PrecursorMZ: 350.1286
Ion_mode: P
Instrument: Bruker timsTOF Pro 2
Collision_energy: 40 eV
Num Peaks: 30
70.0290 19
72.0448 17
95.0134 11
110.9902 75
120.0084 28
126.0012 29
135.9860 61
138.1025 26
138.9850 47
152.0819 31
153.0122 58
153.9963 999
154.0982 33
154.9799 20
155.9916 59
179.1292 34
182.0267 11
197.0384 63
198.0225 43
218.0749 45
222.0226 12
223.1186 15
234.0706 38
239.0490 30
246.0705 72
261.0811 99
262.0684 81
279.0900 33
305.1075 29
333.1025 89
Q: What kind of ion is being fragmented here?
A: [M+H]+
Q: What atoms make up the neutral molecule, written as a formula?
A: C15H19N5O3S
Q: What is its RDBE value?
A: 9
Q: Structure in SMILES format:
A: CCCc1n[nH]c(C2CN(C(=O)c3cc(C(N)=O)cs3)CCO2)n1
